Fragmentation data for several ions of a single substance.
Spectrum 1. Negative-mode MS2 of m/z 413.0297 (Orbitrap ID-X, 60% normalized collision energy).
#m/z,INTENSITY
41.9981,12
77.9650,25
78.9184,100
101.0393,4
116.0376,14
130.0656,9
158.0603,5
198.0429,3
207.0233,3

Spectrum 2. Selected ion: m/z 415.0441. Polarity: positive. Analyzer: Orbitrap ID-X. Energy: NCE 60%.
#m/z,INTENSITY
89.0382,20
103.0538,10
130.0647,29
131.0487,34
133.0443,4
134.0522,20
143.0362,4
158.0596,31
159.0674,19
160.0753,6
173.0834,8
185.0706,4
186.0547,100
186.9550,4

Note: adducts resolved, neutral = 414.0370 from 413.0297 as [M-H]-, 414.0368 from 415.0441 as [M+H]+.
Q: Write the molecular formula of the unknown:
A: C20H16BrFN2O2
Q: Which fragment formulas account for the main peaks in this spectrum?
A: from the [M+H]+ precursor, 186.0547 C11H8NO2+, 158.0596 C10H8NO+, 134.0522 C9H7F+, 130.0647 C9H8N+, 89.0382 C7H5+
Q: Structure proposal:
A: Cn1cc(C(=O)NC2CC2c2ccc(Br)c(F)c2)c2ccccc2c1=O
